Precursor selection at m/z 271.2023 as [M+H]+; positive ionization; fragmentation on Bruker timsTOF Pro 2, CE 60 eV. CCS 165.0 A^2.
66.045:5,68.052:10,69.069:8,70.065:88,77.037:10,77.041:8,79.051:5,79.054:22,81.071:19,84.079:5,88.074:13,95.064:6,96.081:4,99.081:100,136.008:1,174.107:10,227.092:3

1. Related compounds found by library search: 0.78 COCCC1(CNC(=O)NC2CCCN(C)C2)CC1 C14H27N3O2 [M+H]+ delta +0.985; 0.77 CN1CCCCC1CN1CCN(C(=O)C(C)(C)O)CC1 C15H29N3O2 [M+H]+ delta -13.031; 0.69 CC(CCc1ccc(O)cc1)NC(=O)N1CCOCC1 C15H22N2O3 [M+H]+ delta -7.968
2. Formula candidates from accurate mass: C14H26N2O3 (+2.5 ppm), C12H23FN6 (-6.7 ppm), C14H26F4 (-7.6 ppm), C7H23FN8O2 (+8.2 ppm)
3. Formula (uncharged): C14H26N2O3
4. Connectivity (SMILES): C(=O)(NC1CC(OC(C)C)C1)NC1(C)CCCOC1
